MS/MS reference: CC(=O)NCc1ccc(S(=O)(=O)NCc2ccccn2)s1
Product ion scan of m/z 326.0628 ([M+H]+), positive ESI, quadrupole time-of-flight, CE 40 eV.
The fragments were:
big peaks: 92.050 [C6H6N+], 171.023 [C6H7N2O2S+], 112.022 [C5H6NS+]
mid-size peaks: 203.064, 128.017, 78.034 [C5H4N+], 170.085, 107.061 [C6H7N2+]
small peaks: 169.076, 173.018, 97.011 [C5H5S+], 65.038, 100.022
